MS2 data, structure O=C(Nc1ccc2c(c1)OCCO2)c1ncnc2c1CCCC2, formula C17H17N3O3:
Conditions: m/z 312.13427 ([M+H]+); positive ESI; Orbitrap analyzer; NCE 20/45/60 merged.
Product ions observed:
strong (>30%): 312.13419 [C17H18N3O3+] 294.12376 [C17H16N3O2+] 133.07589 [C8H9N2+] 79.05410 [C6H7+]
medium (5-30%): 161.07089 [C9H9N2O+] 106.06499 [C7H8N+] 238.09772 [C14H12N3O+] 162.05489 [C9H8NO2+]
weak (<5%): 107.01264 [C6H3O2+] 151.06269 [C8H9NO2+] 163.05023 95.03645 [C5H5NO+] 134.08382 [C8H10N2+] 266.09235 [C15H12N3O2+]
